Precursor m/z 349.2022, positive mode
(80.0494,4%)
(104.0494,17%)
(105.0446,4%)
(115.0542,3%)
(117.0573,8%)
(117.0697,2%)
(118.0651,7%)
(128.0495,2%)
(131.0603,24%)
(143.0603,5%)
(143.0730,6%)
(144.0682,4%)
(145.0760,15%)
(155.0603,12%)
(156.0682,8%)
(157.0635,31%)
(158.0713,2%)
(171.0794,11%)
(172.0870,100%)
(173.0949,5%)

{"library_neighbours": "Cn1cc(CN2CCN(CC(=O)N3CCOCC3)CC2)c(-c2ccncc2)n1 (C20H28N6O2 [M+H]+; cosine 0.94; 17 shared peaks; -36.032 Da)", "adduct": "[M+H]+", "neutral_mass": "348.1950", "candidate_formulas": "C13H25F5N4O (+0.2 ppm), C21H24N4O (-0.3 ppm), C13H28N6O3S (+1.6 ppm), C10H26F2N6O5 (+4.7 ppm); 17 CHNOPSFCl formulas within 5 ppm", "formula": "C21H24N4O", "fragments": "172.0870 C10H10N3+; 157.0635 C9H7N3+; 104.0494 C7H6N+", "smiles": "Cn1cc(CNCC2(O)CCCc3ccccc32)c(-c2ccncc2)n1", "instrument": "Orbitrap ID-X", "collision_energy": "NCE 60%"}
